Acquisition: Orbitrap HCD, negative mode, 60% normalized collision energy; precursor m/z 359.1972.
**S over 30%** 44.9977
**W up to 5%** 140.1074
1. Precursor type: [M+HCOO]-
2. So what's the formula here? C19H26N2O2
3. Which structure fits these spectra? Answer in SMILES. O=C(CC1CCCCC1)NCC1CC(=O)N(c2ccccc2)C1
